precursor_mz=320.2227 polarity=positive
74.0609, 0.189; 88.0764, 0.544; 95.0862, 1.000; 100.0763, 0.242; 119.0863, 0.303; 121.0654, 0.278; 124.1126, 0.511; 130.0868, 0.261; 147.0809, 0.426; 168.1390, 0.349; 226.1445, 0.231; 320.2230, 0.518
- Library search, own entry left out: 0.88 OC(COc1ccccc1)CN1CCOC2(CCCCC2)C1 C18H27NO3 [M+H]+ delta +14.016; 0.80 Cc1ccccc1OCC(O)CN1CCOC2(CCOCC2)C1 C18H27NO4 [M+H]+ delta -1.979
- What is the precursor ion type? [M+H]+
- Neutral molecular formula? C19H29NO3
- Fragment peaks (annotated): 168.1390 C10H18NO+, 147.0809 C10H11O+, 124.1126 C8H14N+, 95.0862 C7H11+, 88.0764 C4H10NO+
- Which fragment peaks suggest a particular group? 100.0763 = methylene-morpholinium
- RDB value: 6
- Give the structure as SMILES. Cc1ccccc1OCC(O)CN1CCOC2(CCCCC2)C1
- Which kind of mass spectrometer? Bruker timsTOF Pro 2
- Which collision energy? 40 eV
- Collision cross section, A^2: 179.2
